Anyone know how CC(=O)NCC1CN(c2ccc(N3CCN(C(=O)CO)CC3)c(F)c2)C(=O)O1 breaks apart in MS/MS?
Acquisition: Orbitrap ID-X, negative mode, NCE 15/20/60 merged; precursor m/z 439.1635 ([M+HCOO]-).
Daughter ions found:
Strong [>30%] at m/z 44.998 [CHO2-] 349.167 [C17H22FN4O3-].
Medium [5-30%] at m/z 439.162.
Weak [<5%] at m/z 137.052 [C7H6FN2-].
